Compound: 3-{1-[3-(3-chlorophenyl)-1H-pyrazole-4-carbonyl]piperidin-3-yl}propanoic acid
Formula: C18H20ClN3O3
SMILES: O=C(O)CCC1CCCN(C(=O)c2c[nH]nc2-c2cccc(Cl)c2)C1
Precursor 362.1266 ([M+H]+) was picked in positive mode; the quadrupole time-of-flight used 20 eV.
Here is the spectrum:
over 30%: [205.0170 [C10H6ClN2O+], 362.1279 [C18H21ClN3O3+]]
5 to 30%: [140.1076 [C8H14NO+], 158.1184 [C8H16NO2+]]
up to 5%: [344.1169 [C18H19ClN3O2+]]
